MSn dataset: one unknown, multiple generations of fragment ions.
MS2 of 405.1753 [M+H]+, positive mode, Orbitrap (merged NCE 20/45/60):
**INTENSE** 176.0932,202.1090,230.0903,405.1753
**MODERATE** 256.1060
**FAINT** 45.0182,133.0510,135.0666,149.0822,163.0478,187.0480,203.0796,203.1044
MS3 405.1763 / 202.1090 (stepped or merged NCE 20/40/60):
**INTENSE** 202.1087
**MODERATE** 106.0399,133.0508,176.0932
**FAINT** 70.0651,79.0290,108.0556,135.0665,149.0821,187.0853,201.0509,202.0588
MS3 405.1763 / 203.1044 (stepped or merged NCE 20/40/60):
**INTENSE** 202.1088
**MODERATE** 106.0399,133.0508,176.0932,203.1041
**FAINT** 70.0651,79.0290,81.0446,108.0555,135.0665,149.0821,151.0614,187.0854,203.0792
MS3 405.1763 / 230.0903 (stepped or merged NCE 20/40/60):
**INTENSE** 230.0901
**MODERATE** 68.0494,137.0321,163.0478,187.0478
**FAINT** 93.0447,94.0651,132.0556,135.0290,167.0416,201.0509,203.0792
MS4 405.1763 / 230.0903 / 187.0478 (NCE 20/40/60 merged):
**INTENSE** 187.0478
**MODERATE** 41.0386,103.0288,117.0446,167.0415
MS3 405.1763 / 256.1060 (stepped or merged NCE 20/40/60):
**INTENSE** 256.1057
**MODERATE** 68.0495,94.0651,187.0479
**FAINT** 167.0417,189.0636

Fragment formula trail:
C18H20F3N8+, minus C8H8F3N3 gives C10H12N5+
C18H20F3N8+, minus C8H9N5 gives C10H11F3N3+, minus C2H5N gives C8H6F3N2+
C18H20F3N8+, minus C6H7N5 gives C12H13F3N3+
Molecular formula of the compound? C18H19F3N8. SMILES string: Cn1cnc2c(N3CCN(c4cc(C(F)(F)F)nc(C5CC5)n4)CC3)ncnc21.
